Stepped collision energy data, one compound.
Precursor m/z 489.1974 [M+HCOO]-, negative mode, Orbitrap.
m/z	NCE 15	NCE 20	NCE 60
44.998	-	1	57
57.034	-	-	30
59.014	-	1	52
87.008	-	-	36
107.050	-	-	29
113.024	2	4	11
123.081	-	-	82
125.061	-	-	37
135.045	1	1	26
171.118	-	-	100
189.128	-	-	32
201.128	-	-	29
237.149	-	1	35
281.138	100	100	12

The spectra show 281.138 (C15H21O5-) as the strongest signal at low energy, with 171.118 (C13H15-) taking its place at high energy.
{"fragments": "281.138 C15H21O5-, 237.149 C14H21O3-, 201.128 C14H17O-, 189.128 C13H17O-, 171.118 C13H15-, 135.045 C8H7O2-, 125.061 C7H9O2-, 123.081 C8H11O-", "formula": "C21H32O10", "class": "Sesquiterpenoids", "smiles": "CC(C=CC1(O)C2(C)COC1(C)CC(O)C2)=CC(=O)OC1OC(CO)C(O)C(O)C1O"}
